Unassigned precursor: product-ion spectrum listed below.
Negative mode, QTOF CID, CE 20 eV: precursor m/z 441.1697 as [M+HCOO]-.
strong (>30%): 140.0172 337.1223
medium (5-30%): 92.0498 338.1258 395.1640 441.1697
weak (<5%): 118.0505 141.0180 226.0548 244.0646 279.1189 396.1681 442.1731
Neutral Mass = 396.1719
Fragments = 395.1640 C19H27N2O5S-; 337.1223 C16H21N2O4S-; 140.0172 C6H6NOS-; 118.0505 C4H8NO3-; 92.0498 C6H6N-
Formula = C19H28N2O5S
Smiles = CC(C)(O)C(O)C(=O)N1CCOC2(CCS(=O)(=Nc3ccccc3)CC2)C1
